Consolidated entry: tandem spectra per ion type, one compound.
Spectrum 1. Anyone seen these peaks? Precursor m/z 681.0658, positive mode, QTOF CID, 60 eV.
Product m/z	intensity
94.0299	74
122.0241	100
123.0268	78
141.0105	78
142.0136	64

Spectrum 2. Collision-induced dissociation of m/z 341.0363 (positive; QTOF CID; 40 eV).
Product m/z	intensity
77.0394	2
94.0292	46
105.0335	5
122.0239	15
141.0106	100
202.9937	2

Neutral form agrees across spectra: 340.0293 from 681.0658 as [2M+H]+, 340.0290 from 341.0363 as [M+H]+.
Assigned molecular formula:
C14H13ClN2O4S
Key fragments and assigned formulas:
from the [M+H]+ precursor, 122.0239 C6H4NO2+; 94.0292 C5H4NO+
Suggested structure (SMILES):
CS(=O)(=O)c1ccc(CNC(=O)c2ncccc2O)cc1Cl
